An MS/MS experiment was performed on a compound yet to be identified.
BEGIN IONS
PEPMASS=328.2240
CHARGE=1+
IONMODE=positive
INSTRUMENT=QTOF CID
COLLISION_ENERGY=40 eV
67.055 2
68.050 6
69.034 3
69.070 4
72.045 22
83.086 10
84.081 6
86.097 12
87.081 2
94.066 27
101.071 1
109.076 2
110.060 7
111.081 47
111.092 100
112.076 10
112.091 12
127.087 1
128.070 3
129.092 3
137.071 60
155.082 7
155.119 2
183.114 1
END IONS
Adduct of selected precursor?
[M+H]+
Formula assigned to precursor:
C16H30N3O4+
Neutral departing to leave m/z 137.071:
C9H21NO3
Which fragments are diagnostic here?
84.081 = tetrahydropyridinium (piperidine type)
Give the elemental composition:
C16H29N3O4
Q: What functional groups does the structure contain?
carboxylic acid, amide, urea, piperidine
What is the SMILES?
CCC(CC)(CC(=O)O)NC(=O)C1CCN(C(=O)N(C)C)CC1
